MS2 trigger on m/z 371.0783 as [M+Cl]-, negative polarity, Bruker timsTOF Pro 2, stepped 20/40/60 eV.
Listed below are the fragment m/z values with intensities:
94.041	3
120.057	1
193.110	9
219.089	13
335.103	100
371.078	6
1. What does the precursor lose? ClH (hydrogen chloride) to 335.103
2. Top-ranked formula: C14H17ClN6O2
3. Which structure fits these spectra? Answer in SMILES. c1nn(CC(=O)NC2CCOCC2Nc2ccncn2)cc1Cl
